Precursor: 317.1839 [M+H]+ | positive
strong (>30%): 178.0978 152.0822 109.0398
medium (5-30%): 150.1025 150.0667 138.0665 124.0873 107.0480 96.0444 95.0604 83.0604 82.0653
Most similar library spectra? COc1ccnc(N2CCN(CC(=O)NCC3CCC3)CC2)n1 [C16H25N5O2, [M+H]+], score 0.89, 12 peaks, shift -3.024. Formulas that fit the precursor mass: C14H20N8O (+1.9 ppm), C10H25FN4O6 (+2.6 ppm), C9H26FN6O3P (-6.9 ppm); 24 CHNOPSFCl formulas within 10 ppm. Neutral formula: C14H20N8O. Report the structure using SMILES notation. COc1ccnc(N2CCN(Cc3nnnn3C3CC3)CC2)n1. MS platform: Bruker timsTOF Pro 2. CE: 60 eV. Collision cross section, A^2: 171.0.
